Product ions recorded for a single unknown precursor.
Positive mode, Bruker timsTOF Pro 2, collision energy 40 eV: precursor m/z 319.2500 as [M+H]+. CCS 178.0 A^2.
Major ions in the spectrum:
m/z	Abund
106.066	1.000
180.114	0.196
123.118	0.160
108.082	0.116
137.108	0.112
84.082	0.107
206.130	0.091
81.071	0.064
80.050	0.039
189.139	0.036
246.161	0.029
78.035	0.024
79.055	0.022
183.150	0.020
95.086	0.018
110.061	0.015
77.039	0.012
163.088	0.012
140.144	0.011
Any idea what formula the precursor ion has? C18H31N4O+
How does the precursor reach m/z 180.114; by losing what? C9H17N
Telltale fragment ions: 84.082 = tetrahydropyridinium (piperidine type)
Formula: C18H30N4O
Total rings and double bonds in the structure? 6
What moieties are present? secondary amine, urea, pyridine, piperidine
Structure, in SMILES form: CC(c1cccnc1)N(C)C(=O)NC1CC(C)(C)NC(C)(C)C1
